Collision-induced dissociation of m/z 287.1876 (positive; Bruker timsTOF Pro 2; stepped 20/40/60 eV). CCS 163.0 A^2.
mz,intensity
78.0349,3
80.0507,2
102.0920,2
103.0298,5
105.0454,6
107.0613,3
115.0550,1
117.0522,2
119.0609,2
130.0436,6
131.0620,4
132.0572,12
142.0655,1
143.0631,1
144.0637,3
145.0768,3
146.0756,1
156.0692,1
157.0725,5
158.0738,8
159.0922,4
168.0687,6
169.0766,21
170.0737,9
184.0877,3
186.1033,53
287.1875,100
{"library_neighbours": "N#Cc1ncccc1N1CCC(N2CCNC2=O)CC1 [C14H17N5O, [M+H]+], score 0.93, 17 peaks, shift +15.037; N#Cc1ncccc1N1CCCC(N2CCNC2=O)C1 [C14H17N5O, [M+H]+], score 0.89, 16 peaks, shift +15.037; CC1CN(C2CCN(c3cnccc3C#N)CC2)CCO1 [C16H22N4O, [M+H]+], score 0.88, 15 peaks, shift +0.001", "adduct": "[M+H]+", "neutral_mass": "286.1794", "formula": "C16H22N4O", "precursor_ion": "C16H23N4O+", "fragments": "186.1033 C11H12N3+, 170.0737 C10H8N3+, 169.0766 C11H9N2+, 168.0687 C11H8N2+, 158.0738 C9H8N3+, 132.0572 C7H6N3+, 105.0454 C6H5N2+, 103.0298 C6H3N2+", "smiles": "CC1CN(C2CCN(c3cccnc3C#N)CC2)CCO1"}
